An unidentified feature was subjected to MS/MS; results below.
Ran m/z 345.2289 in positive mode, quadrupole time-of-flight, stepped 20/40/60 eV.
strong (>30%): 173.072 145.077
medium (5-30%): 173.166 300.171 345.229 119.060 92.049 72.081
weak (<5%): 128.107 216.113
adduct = [M+H]+
formula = C19H28N4O2
smiles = Cc1cccn2cc(CC(=O)N(CCN(C)C)CC3CCCO3)nc12
